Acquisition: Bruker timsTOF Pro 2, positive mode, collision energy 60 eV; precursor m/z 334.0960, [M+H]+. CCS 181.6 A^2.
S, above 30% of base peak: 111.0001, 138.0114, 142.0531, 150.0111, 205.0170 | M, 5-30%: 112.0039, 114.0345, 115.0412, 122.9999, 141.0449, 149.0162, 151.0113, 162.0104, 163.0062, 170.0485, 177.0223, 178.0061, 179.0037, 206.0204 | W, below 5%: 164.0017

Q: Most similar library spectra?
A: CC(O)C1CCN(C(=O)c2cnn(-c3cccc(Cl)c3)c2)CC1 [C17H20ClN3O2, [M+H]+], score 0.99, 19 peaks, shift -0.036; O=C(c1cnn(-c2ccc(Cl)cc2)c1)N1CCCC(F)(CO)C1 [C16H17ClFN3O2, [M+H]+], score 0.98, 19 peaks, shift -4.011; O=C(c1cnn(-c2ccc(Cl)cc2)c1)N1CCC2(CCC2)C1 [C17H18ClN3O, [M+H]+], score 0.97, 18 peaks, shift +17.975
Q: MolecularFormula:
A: C16H16ClN3O3
Q: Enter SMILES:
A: CC(NC(=O)c1cnn(-c2cccc(Cl)c2)c1)(C(=O)O)C1CC1
